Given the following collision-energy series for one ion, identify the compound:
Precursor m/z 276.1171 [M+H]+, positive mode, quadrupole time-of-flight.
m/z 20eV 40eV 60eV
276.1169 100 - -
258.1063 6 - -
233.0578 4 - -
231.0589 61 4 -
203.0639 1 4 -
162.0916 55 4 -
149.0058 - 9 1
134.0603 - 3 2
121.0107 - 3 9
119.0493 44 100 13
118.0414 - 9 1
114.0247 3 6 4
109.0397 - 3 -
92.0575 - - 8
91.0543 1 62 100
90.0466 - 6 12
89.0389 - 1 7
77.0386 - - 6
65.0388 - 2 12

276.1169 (C14H18N3OS+) dominates at low energy and 91.0543 (C7H7+) at high energy.
Q: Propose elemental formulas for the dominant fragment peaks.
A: 231.0589 C12H11N2OS+, 162.0916 C10H12NO+, 119.0493 C8H7O+, 91.0543 C7H7+, 90.0466 C7H6+
Q: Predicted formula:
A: C14H17N3OS
Q: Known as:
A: N-ethyl-3-{[(1-methyl-1H-imidazol-2-yl)sulfanyl]methyl}benzamide
Q: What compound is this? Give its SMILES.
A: CCNC(=O)c1cccc(CSc2nccn2C)c1
